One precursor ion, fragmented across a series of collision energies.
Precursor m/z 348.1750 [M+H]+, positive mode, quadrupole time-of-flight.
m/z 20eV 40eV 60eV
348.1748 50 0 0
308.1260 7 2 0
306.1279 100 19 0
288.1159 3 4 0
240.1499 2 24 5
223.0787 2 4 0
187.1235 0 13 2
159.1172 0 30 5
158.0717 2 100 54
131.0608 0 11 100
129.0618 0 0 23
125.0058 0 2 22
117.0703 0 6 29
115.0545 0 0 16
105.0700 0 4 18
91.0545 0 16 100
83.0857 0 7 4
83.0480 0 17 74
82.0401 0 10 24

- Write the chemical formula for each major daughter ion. 306.1279 C15H20N3O2S+; 159.1172 C12H15+; 125.0058 C6H5OS+; 117.0703 C9H9+; 115.0545 C9H7+; 105.0700 C8H9+; 91.0545 C7H7+; 82.0401 C3H4N3+
- What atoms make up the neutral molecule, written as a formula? C18H25N3O2S
- Proposed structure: CC(C)n1nccc1NS(=O)(=O)c1ccc(C2CCCCC2)cc1
- Name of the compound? 4-cyclohexyl-N-[1-(propan-2-yl)-1H-pyrazol-5-yl]benzene-1-sulfonamide
